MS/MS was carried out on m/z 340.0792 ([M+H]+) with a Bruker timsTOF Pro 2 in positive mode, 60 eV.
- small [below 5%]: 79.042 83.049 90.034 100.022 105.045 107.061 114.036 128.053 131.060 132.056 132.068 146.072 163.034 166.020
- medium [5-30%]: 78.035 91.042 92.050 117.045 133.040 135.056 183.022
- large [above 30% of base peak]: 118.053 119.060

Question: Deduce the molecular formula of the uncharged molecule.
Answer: C14H17N3O3S2
Question: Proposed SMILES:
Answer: O=S(=O)(c1c[nH]c2ncccc12)N1CCSC2COCCC21
